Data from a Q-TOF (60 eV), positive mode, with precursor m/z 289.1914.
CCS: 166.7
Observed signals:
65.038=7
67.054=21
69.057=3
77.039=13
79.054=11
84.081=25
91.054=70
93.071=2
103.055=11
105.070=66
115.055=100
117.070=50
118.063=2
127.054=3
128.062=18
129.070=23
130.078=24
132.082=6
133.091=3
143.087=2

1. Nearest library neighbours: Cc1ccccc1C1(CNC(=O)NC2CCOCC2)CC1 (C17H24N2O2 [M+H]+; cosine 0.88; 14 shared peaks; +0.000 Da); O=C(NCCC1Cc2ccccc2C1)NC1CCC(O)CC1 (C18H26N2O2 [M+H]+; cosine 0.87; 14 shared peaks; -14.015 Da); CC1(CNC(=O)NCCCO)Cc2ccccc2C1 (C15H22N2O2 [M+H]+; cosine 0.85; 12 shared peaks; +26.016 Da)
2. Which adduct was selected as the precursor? [M+H]+
3. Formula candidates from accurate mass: C17H24N2O2 (+1.2 ppm), C14H25FN2O3 (-2.8 ppm), C16H29ClO2 (-5.2 ppm), C10H21FN8O (+6.6 ppm), C15H23F3N2 (+9.7 ppm); 10 CHNOPSFCl formulas within 10 ppm
4. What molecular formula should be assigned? C17H24N2O2
5. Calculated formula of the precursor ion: C17H25N2O2+
6. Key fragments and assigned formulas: 115.055 C9H7+; 105.070 C8H9+; 91.054 C7H7+
7. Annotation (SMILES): Cc1ccccc1C1(CNC(=O)NCC2(O)CCC2)CC1
8. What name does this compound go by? 1-[(1-hydroxycyclobutyl)methyl]-3-{[1-(2-methylphenyl)cyclopropyl]methyl}urea
